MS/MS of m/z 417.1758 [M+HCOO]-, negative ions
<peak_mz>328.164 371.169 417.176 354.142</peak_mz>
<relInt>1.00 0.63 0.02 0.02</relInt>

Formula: C17H23F3N4O2
Precursor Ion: C18H24F3N4O4-
Rdbe: 7
Groups: amide; aniline nitrogen; urea; benzene ring; pyrrolidine; trifluoromethyl
Smiles: CCCC(NC(N)=O)C(=O)NC1CCN(c2ccccc2C(F)(F)F)C1
Instrument: Bruker timsTOF Pro 2
Collision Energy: 20 eV
Ccs: 192.8
